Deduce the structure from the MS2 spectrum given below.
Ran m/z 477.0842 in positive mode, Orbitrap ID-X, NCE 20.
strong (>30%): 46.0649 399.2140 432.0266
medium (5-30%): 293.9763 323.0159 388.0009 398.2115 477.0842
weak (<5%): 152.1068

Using [M+H]+, the arithmetic 477.0842 - 1.0073 gives 476.0769 Da for M.
The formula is C22H25BrN2O3S (0.0 ppm, RDBE 11).
Annotated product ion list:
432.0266 C20H19BrNO3S+, loss of dimethylamine or ethylamine (C2H7N)
388.0009 C18H15BrNO2S+, loss of C4H11NO
293.9763 C12H9BrNO3+, loss of C10H17NS
46.0649 C2H8N+, loss of C20H18BrNO3S
Product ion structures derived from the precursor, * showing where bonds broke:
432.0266 *Cc1c(O)c(Br)cc2c1c(C(=O)OCC)c(CSc1ccccc1)n2C
388.0009 *Cc1c(O)c(Br)cc2c1c(C(*)=O)c(CSc1ccccc1)n2C
293.9763 *c1c(O)c(Br)cc2c1c(C(=O)OCC)c(*)n2C
We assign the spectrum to Arbidol, formula C22H25BrN2O3S, SMILES c1c(Br)c(O)c(CN(C)C)c2c(C(=O)OCC)c(CSc3ccccc3)n(C)c12.
What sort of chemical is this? Indoles and derivatives / Indolecarboxylic acids and derivatives
